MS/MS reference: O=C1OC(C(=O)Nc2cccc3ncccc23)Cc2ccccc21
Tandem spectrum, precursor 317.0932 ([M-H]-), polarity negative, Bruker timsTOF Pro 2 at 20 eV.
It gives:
Ion m/z,INTENSITY,label
143.062,0.13,C9H7N2-
182.049,0.06,C11H6N2O-
273.104,1.00,C18H13N2O-
317.094,0.09,C19H13N2O3-
